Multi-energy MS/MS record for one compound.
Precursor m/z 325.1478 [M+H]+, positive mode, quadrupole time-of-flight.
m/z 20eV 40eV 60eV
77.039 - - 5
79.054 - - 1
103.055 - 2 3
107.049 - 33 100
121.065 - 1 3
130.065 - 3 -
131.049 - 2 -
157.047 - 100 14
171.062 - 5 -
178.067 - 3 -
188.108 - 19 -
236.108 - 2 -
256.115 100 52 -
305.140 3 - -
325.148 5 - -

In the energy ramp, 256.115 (C13H16F2NO2+) starts as the base peak and 107.049 (C7H7O+) ends as it.
{"fragments": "256.115 C13H16F2NO2+, 188.108 C12H14NO+, 157.047 C8H7F2O+, 107.049 C7H7O+", "formula": "C15H18F2N4O2", "smiles": "CC(Cn1cncn1)NC(=O)CCc1ccc(OC(F)F)cc1"}
